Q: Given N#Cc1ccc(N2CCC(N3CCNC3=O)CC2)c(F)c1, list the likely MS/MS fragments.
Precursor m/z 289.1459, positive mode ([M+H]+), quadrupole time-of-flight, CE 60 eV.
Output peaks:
155.036 (16) 149.051 (71) 148.032 (32) 147.036 (100) 120.025 (47) 102.034 (54) 100.019 (18) 87.056 (17)
